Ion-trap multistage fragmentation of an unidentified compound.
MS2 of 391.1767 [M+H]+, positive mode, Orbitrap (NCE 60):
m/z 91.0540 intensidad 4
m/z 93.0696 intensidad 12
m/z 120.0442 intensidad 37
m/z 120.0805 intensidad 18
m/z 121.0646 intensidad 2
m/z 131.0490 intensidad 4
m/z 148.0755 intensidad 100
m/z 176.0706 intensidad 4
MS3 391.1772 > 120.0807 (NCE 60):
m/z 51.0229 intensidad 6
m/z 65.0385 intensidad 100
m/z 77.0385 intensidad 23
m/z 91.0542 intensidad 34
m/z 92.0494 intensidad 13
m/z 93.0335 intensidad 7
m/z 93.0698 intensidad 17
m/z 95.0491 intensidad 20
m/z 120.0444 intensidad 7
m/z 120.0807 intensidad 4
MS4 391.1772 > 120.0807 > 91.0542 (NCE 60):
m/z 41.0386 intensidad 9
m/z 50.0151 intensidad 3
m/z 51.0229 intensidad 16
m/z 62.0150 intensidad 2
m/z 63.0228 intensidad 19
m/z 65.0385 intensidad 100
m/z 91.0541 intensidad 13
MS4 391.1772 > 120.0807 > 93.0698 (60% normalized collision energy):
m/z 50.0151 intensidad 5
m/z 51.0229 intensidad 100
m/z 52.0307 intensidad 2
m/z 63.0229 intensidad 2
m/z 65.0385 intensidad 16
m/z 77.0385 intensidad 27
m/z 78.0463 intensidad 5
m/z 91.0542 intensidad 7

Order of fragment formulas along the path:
C22H23N4O3+ -(C14H13N3O3)-> C8H10N+ -(CH3N)-> C7H7+
C22H23N4O3+ -(C14H13N3O3)-> C8H10N+ -(CHN)-> C7H9+
Formula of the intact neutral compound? C22H22N4O3. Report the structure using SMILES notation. CC1Oc2ccccc2N(CC(=O)NCc2ccccc2Cn2ccnc2)C1=O.
